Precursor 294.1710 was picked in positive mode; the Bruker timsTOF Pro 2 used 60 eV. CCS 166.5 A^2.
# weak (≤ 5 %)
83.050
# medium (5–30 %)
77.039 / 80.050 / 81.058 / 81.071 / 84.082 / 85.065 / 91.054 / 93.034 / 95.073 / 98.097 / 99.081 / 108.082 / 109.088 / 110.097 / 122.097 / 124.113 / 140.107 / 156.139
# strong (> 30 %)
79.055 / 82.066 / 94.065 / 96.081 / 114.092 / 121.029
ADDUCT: [M+H]+
CANDIDATE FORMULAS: C9H23N7O2S (+1.1 ppm), C16H23NO4 (+3.5 ppm), C11H24ClN5O2 (+6.4 ppm), C17H24FNS (+8.1 ppm), C11H21F2N5O2 (-8.9 ppm); 15 CHNOPSFCl formulas within 10 ppm
FORMULA: C16H23NO4
FRAGMENTS: 121.029 C7H5O2+; 114.092 C6H12NO+; 96.081 C6H10N+; 94.065 C6H8N+; 79.055 C6H7+
SMILES: COCC1CCN(CCOc2ccccc2C(=O)O)CC1
NAME: 2-{2-[4-(methoxymethyl)piperidin-1-yl]ethoxy}benzoic acid
